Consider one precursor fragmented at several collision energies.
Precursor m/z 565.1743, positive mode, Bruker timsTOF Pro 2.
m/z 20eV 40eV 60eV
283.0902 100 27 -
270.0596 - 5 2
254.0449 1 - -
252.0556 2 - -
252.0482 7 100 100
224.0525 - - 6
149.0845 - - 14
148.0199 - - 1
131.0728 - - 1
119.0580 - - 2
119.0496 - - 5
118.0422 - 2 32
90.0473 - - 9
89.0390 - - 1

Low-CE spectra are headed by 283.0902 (C16H15N2OS+); high-CE spectra are headed by 252.0482 (C15H10NOS+).
- Which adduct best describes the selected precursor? [2M+H]+
- Elemental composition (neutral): C16H14N2OS
- Assigned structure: CNC(=O)c1cccc(CSc2cccc(C#N)c2)c1
- What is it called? 3-{[(3-cyanophenyl)sulfanyl]methyl}-N-methylbenzamide
